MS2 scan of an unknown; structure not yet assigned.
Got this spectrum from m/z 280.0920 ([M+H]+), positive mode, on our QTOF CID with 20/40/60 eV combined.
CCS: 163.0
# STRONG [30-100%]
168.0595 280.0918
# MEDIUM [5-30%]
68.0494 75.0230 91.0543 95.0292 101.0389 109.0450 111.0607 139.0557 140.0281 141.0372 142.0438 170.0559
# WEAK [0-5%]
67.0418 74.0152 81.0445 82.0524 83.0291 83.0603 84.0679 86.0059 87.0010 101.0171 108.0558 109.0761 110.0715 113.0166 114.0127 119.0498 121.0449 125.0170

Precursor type [M+H]+; M(neutral) = 280.0920 - 1.0073 = 279.0847 Da.
formula_candidates=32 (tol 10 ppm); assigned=C13H14FN3OS; error=+2.0 ppm; rdbe=8
The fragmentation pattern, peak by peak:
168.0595 C7H10N3S+, loss of C6H5FO
142.0438 C5H8N3S+, loss of C8H7FO
140.0281 C5H6N3S+, loss of C8H9FO
139.0557 C8H8FO+, loss of C5H7N3S
109.0450 C7H6F+, loss of C6H9N3OS; fluorobenzyl
95.0292 C6H4F+, loss of C7H11N3OS
91.0543 C7H7+, loss of C6H8FN3OS
Pieces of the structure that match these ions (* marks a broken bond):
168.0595 *CCSc1nnc(C2CC2)[nH]1
142.0438 *Sc1nnc(C2CC2)[nH]1
140.0281 *Sc1nnc(C2CC2)[nH]1
139.0557 *CCOc1cccc(F)c1
The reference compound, C(COc1cccc(F)c1)Sc1nnc(C2CC2)[nH]1, has the formula C13H14FN3OS.
